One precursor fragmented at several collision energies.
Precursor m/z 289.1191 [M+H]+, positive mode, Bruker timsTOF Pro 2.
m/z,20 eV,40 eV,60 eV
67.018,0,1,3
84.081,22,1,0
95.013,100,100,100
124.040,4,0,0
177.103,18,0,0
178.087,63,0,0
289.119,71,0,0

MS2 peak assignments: 178.087 C10H12NO2+; 177.103 C10H13N2O+; 95.013 C5H3O2+; 84.081 C5H10N+
Deduce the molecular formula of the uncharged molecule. C15H16N2O4
Known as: N-[1-(furan-3-carbonyl)piperidin-4-yl]furan-3-carboxamide
Translate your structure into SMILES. O=C(NC1CCN(C(=O)c2ccoc2)CC1)c1ccoc1
